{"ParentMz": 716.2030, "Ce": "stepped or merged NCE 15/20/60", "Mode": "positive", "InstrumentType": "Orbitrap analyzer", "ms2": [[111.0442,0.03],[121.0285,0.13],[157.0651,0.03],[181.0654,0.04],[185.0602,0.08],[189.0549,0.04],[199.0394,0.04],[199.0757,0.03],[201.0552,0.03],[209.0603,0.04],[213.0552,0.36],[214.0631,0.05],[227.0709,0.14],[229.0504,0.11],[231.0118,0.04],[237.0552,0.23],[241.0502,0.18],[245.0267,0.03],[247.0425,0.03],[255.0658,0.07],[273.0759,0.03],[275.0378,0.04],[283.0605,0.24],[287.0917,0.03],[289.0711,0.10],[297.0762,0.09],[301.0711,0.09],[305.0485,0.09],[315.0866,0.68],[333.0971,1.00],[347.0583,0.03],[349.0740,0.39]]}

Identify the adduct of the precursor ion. [M+NH4]+. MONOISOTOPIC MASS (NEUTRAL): 698.1669. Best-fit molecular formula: C34H34O14S. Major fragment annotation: 349.0740 C17H17O6S+, 333.0971 C17H17O7+, 315.0866 C17H15O6+. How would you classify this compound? Organoheterocyclic compounds > Naphthopyrans > Naphthopyranones. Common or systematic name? (-)-BE-52440A. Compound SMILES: COC(=O)CC1CC2(SC34CC(CC(=O)OC)OC(C)C3(O)C(=O)c3c(O)cccc3C4=O)C(=O)c3cccc(O)c3C(=O)C2(O)C(C)O1.
